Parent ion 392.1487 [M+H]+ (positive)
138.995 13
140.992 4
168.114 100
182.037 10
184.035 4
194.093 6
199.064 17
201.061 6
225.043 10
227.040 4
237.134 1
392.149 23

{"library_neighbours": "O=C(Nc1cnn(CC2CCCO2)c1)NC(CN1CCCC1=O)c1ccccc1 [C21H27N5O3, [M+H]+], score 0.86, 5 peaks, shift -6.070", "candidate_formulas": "C18H22ClN5O3 (+0.8 ppm), C17H27Cl2N3O3 (-3.9 ppm), C15H26ClN5O3S (-7.8 ppm); 115 CHNOPSFCl formulas within 10 ppm", "formula": "C18H22ClN5O3", "fragments": "225.043 C10H10ClN2O2+; 199.064 C9H12ClN2O+; 194.093 C9H12N3O2+; 182.037 C9H9ClNO+; 168.114 C8H14N3O+; 138.995 C7H4ClO+", "name": "4-chloro-N-{2-[({1-[(oxolan-2-yl)methyl]-1H-pyrazol-4-yl}carbamoyl)amino]ethyl}benzamide", "smiles": "c1cc(Cl)ccc1C(=O)NCCNC(=O)Nc1cnn(CC2CCCO2)c1", "instrument": "Bruker timsTOF Pro 2", "collision_energy": "20 eV", "ccs": "200.2"}
